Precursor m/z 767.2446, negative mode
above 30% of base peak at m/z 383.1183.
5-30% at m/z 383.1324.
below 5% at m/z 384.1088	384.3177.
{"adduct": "[2M-H]-", "formula": "C19H20N4O3S", "instrument": "Bruker timsTOF Pro 2", "collision_energy": "20 eV", "ccs": "273.3"}
